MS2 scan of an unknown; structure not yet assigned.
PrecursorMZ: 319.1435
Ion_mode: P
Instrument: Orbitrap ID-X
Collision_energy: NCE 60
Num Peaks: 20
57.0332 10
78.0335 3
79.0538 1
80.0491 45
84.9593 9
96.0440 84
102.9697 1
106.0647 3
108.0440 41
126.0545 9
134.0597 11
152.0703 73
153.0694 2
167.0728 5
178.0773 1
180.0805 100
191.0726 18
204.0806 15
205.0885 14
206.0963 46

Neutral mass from [M+H]+: 319.1435 - 1.0073 = 318.1362 Da.
Against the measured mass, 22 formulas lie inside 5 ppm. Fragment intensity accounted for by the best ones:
C12H22N4O4S +0.1 ppm, 96%
C10H16F2N8O2 -0.6 ppm, 91%
C20H18N2O2 -1.9 ppm, 98%
C11H20FN6O2P -2.2 ppm, 94%
Equal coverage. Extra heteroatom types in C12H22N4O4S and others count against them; C20H18N2O2 stands (-1.9 ppm, RDBE 13).
Consistent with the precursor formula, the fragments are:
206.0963 C15H12N+, loss of C5H7NO2
191.0726 C14H9N+, loss of C6H10NO2
180.0805 C13H10N+, loss of C7H9NO2
152.0703 C8H10NO2+, loss of C12H9N
108.0440 C6H6NO+, loss of C14H13NO
96.0440 C5H6NO+, loss of C15H13NO
80.0491 C5H6N+, loss of C15H13NO2
The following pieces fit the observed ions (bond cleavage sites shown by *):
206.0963 *CC(*)Cn1c2ccccc2c2ccccc21
191.0726 *C(*)Cn1c2ccccc2c2ccccc21
180.0805 *Cn1c2ccccc2c2ccccc21
152.0703 *CC(O)COc1ccccn1
Hence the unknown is OC(COc1ccccn1)Cn1c2ccccc2c2ccccc21, corresponding to C20H18N2O2.
